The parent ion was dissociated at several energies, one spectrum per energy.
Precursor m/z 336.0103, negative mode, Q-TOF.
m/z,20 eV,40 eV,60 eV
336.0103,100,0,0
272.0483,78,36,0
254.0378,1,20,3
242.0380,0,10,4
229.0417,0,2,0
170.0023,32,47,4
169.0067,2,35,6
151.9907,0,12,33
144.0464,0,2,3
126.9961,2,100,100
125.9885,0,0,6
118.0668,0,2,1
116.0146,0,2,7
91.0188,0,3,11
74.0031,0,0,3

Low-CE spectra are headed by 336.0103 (C15H11ClNO4S-); high-CE spectra are headed by 126.9961 (C6H4ClO-).
{"adduct": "[M-H]-", "fragments": "272.0483 C15H11ClNO2-, 254.0378 C15H9ClNO-, 170.0023 C7H5ClNO2-, 169.0067 C8H6ClO2-, 151.9907 C7H3ClNO-, 126.9961 C6H4ClO-, 91.0188 C6H3O-", "formula": "C15H12ClNO4S", "smiles": "c1(C(=O)NC2CS(=O)(=O)c3ccccc32)cc(Cl)ccc1O", "name": "5-chloro-N-(1,1-dioxo-2,3-dihydro-1lambda6-benzothiophen-3-yl)-2-hydroxybenzamide"}
